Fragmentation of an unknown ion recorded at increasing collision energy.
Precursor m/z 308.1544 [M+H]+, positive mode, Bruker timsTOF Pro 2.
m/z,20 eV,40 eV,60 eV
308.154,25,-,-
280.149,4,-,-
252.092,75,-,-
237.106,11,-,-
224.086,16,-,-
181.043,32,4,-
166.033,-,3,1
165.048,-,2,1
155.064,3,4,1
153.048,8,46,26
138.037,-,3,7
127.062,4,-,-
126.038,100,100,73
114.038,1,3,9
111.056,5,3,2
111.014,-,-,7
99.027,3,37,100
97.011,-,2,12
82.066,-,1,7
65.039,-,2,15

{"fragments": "252.092 C10H14N5OS+, 181.043 C8H9N2OS+, 153.048 C7H9N2S+, 126.038 C6H8NS+, 97.011 C5H5S+", "formula": "C14H21N5OS", "smiles": "CCc1cnc(CN(C)C(=O)c2cn(C(C)(C)C)nn2)s1"}
